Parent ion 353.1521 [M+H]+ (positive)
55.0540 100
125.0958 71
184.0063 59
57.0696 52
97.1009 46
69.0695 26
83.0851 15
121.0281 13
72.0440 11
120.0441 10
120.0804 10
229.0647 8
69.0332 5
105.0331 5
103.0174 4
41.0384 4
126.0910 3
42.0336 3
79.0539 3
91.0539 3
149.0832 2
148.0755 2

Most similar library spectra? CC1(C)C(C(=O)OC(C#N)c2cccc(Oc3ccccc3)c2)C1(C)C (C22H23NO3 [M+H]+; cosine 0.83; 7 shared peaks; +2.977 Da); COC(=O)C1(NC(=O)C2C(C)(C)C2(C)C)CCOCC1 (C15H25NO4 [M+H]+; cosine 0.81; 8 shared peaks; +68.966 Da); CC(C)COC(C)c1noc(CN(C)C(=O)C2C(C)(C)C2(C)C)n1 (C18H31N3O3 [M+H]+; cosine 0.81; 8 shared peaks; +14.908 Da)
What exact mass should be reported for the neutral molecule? 352.1457
Molecular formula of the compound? C17H24N2O4S
Marker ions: 105.0331 = benzoyl, 57.0696 = butyl cation
Anyone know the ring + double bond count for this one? 7
Propose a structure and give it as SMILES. CN(C)C(=O)c1ccc(S(=O)(=O)NC(=O)C2C(C)(C)C2(C)C)cc1
Instrument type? Orbitrap ID-X
Collision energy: NCE 60
